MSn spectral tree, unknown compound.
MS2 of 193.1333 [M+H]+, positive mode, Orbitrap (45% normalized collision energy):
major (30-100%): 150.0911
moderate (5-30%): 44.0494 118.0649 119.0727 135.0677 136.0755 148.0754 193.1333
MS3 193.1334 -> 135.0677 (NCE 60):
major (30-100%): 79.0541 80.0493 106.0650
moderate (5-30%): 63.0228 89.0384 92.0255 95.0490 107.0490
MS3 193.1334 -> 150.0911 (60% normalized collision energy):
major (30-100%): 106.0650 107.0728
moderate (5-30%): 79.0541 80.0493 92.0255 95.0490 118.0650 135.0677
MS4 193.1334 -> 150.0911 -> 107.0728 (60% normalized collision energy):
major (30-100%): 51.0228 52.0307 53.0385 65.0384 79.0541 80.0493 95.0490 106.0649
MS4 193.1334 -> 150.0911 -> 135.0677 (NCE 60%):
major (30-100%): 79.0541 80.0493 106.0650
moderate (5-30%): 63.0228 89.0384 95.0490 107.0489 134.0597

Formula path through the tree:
C11H17N2O+ -(C3H8N)-> C8H9NO+
C11H17N2O+ -(C2H5N)-> C9H12NO+ -(C2H3O)-> C7H9N+
C11H17N2O+ -(C2H5N)-> C9H12NO+ -(CH3)-> C8H9NO+
Question: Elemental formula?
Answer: C11H16N2O
Question: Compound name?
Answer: 1-(3-Methoxyphenyl)piperazine
Question: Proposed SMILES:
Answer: COc1cccc(N2CCNCC2)c1
